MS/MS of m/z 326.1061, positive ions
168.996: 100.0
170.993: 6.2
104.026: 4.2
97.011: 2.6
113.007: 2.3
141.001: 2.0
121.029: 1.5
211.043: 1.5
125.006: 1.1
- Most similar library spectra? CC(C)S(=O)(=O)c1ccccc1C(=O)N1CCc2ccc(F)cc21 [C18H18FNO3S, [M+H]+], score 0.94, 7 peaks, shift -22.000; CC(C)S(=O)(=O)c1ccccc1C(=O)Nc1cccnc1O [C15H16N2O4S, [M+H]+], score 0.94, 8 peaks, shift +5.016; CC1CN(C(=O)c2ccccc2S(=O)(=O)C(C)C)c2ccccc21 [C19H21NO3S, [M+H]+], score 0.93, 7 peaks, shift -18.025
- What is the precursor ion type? [M+H]+
- Molecular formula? C15H19NO5S
- Write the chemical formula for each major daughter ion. 168.996 C7H5O3S+, 104.026 C7H4O+
- What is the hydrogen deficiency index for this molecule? 7
- In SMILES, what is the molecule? N1(C(=O)c2ccccc2S(=O)(=O)CCC)CCC(C(=O)O)C1
- Instrument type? Bruker timsTOF Pro 2
- Collision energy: 40 eV
- Collision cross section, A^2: 168.6
